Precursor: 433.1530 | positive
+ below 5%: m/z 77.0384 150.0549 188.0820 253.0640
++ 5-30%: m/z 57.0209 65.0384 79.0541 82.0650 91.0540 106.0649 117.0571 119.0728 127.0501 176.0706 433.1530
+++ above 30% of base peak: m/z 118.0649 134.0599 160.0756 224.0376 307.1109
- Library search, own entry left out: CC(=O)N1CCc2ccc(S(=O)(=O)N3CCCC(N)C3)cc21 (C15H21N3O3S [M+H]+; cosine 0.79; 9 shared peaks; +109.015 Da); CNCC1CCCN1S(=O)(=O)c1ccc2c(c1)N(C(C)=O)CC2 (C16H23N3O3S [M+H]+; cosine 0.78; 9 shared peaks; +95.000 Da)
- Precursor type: [M+H]+
- What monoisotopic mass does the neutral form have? 432.1467
- Give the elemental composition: C20H24N4O5S
- Report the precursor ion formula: C20H25N4O5S+
- Molecular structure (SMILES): O=C(C)N1CCc2cc(S(=O)(=O)N3CCC(Oc4ncc(OC)cn4)CC3)ccc21
- Library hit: 1-[5-({4-[(5-methoxypyrimidin-2-yl)oxy]piperidin-1-yl}sulfonyl)-2,3-dihydro-1H-indol-1-yl]ethan-1-one
- MS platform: Orbitrap ID-X, MSn scans merged into one pseudo-MS2
- Energy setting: merged NCE 15/20/40/60
